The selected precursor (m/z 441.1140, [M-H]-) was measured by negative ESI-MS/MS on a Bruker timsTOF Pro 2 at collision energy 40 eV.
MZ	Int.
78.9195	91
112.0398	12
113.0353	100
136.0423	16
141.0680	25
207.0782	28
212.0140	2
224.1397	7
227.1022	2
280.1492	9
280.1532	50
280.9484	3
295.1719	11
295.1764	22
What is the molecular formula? C18H27BrN4O4. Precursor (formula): C18H26BrN4O4-. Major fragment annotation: 295.1764 C14H23N4O3-, 224.1397 C11H18N3O2-, 207.0782 C10H11N2O3-, 141.0680 C6H9N2O2-, 136.0423 C7H6NO2-, 113.0353 C4H5N2O2-, 112.0398 C5H6NO2-, 78.9195 Br-. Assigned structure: CC(NC(=O)CN(C)C(=O)c1ccc(Br)o1)C(=O)NCCN1CCCCC1.
